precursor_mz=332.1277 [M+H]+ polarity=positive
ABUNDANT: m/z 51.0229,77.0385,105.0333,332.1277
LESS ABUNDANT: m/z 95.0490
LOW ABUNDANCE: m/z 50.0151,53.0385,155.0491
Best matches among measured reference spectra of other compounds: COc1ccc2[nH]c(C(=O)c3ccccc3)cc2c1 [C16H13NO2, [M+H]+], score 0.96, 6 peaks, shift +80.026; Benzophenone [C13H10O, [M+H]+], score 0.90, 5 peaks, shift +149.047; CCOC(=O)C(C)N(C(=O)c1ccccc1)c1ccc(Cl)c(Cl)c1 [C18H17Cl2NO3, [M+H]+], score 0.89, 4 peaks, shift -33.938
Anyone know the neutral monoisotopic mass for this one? 331.1208
Candidate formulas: C11H15F2N7O3 (-0.1 ppm), C21H17NO3 (-1.3 ppm), C16H26ClNS2 (+2.7 ppm), C8H22ClN7O3S (+3.3 ppm); 31 CHNOPSFCl formulas within 5 ppm
Assigned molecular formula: C21H17NO3
Top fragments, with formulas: 105.0333 C7H5O+, 95.0490 C6H7O+, 77.0385 C6H5+
Q: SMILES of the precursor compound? Cc1ccc(NC(=O)c2ccccc2)cc1OC(=O)c1ccccc1
Instrument: Orbitrap ID-X, MSn scans merged into one pseudo-MS2
CE: merged NCE 20/30/40/60
